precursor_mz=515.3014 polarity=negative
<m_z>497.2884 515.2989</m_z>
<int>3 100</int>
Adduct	[M-H]-
Formula	C30H44O7
Precursor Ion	C30H43O7-
Rdbe	9
Class	Prenol lipids / Triterpenoids
Np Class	Terpenoids / Triterpenoids
Smiles	CC(CC(=O)CC(C)C1CC(O)C2(C)C3=C(C(=O)CC12C)C1(C)CCC(=O)C(C)(C)C1CC3O)C(=O)O
Name	Ganoderic acid A
Reported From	Ganoderma lucidum, Ganoderma sinense
Instrument	Orbitrap ID-X
Collision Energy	NCE 20
